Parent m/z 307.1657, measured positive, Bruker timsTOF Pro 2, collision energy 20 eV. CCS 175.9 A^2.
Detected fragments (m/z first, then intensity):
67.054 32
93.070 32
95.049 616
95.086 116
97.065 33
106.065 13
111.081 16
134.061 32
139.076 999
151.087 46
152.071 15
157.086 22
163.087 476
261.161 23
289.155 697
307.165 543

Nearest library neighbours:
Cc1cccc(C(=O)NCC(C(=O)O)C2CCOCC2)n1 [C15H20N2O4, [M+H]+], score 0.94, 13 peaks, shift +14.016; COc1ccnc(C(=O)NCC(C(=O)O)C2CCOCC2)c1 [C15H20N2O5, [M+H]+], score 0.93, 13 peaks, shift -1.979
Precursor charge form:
[M+H]+
Assigned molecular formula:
C16H22N2O4
Propose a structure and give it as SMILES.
CCc1ccnc(C(=O)NCC(C(=O)O)C2CCOCC2)c1
